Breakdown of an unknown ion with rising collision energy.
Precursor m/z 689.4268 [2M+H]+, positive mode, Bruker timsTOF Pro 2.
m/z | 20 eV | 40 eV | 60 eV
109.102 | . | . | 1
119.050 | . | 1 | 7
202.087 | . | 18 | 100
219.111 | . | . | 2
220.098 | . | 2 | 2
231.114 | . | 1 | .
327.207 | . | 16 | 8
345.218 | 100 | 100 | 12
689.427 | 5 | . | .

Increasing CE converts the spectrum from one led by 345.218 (C20H29N2O3+) to one led by 202.087 (C12H12NO2+).
Fragments: 345.218 C20H29N2O3+; 327.207 C20H27N2O2+; 202.087 C12H12NO2+
Formula: C20H28N2O3
Smiles: O=C(NCC1CCCC(CO)C1)c1cccc(CN2CCCC2=O)c1
